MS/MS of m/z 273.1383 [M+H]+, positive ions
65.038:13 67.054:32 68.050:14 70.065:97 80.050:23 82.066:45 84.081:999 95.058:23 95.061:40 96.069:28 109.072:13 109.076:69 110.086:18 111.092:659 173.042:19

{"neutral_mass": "272.1307", "formula": "C11H20N4O2S", "precursor_ion": "C11H21N4O2S+", "fragments": "111.092 C6H11N2+, 84.081 C5H10N+, 70.065 C4H8N+", "diagnostic_ions": "84.081 = tetrahydropyridinium (piperidine type)", "smiles": "Cc1nn(C)c(C)c1S(=O)(=O)NC1CCCNC1", "name": "1,3,5-trimethyl-N-[(3S)-piperidin-3-yl]-1H-pyrazole-4-sulfonamide", "instrument": "Bruker timsTOF Pro 2", "collision_energy": "60 eV", "ccs": "162.4"}
